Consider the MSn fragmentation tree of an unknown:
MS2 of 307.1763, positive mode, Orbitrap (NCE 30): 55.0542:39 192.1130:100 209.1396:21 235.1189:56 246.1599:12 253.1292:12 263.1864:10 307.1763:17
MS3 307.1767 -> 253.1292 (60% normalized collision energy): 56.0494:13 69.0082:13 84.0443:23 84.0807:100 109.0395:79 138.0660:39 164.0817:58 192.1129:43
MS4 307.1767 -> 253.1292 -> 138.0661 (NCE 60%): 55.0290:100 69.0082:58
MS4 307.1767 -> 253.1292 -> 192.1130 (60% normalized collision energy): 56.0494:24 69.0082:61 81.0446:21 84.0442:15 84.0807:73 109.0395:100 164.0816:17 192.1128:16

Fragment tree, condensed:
C15H23N4O3+ -(C4H6)-> C11H17N4O3+ -(C5H9NO2)-> C6H8N3O+
C15H23N4O3+ -(C4H6)-> C11H17N4O3+ -(CH3NO2)-> C10H14N3O+
Which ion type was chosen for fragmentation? [M+H]+
Assigned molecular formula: C15H22N4O3
SMILES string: Cc1cc(=O)[nH]c(N2CCCC(NC(=O)OCC3CC3)C2)n1
